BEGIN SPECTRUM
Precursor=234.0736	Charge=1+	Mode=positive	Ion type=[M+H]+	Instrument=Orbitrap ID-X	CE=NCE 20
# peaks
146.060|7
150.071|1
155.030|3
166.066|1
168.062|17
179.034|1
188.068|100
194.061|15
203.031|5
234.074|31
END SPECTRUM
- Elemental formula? C10H10F3NO2
- Name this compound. 2-(methylamino)-2-[2-(trifluoromethyl)phenyl]acetic acid
- SMILES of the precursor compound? CNC(C(=O)O)c1ccccc1C(F)(F)F
